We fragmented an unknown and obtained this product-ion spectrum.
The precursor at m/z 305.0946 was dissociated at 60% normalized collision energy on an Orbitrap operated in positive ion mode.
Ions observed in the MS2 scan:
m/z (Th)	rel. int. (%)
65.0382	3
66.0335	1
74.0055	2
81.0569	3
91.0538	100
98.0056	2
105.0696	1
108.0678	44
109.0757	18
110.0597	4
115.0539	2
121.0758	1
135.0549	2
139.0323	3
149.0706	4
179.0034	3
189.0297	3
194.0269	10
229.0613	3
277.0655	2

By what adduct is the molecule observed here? [M+H]+
So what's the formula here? C15H16N2O3S
Molecule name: N-(4-Methyl-pyridin-2-yl)-2-phenylmethanesulfonyl-acetamide
Connectivity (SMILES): c1cc(C)cc(NC(=O)CS(=O)(=O)Cc2ccccc2)n1
